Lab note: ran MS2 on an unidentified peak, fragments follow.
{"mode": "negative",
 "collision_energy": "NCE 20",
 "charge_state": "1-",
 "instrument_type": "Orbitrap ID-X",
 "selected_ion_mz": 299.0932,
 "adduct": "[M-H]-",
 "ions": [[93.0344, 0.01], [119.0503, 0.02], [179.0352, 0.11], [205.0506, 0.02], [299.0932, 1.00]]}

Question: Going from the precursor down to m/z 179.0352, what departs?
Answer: C8H8O
Question: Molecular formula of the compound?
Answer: C17H16O5
Question: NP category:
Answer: Shikimates and Phenylpropanoids; Flavonoids; Flavanones
Question: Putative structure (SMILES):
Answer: Cc1c(O)c(C)c2c(c1O)C(=O)CC(c1ccc(O)cc1)O2
Question: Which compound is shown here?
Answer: Farrerol
Question: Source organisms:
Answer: Rhododendron dauricum, Rhododendron farrerae, Bauhinia glauca and others
